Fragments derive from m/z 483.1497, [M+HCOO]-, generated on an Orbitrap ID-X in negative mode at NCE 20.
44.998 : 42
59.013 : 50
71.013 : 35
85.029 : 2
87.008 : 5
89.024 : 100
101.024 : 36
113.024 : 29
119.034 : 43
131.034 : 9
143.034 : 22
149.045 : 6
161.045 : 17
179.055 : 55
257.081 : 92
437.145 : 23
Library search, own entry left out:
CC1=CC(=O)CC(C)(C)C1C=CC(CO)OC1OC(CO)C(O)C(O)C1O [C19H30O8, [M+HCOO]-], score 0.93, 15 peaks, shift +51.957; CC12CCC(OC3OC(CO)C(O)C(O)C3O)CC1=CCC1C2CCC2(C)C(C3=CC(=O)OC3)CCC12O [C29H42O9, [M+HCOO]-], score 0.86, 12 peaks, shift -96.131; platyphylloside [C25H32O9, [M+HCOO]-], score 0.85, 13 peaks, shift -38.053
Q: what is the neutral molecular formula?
C21H26O10
Determine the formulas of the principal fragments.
257.081 C15H13O4-, 179.055 C6H11O6-, 119.034 C4H7O4-, 101.024 C4H5O3-, 89.024 C3H5O3-, 71.013 C3H3O2-, 59.013 C2H3O2-, 44.998 CHO2-
Lost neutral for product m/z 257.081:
C7H14O8
Compound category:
Organoheterocyclic compounds / Benzopyrans
Biosynthetic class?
Polyketides / Chromanes / Chromones
What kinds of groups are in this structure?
phenol; alcohol; glycoside; benzene ring
Proposed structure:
Cc1cc(=O)c2c(O)c3c(cc2o1)OC(C)(C)C(OC1OC(CO)C(O)C(O)C1O)C3
Name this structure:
sec-o-Glucosylhamaudol
